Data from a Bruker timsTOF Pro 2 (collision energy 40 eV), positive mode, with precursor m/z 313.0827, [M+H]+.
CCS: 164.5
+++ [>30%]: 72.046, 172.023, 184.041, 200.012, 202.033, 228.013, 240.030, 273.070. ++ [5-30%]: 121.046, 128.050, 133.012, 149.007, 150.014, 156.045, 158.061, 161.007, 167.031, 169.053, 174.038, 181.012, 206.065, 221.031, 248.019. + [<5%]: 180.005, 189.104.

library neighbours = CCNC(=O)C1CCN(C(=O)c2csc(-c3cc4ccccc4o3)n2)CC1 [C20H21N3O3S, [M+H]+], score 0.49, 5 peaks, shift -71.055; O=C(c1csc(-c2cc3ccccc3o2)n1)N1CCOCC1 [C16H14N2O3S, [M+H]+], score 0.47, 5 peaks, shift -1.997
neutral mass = 312.0744
formula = C14H14F2N2O2S
smiles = n1c(-c2ccccc2OC(F)F)csc1CC(=O)N(C)C
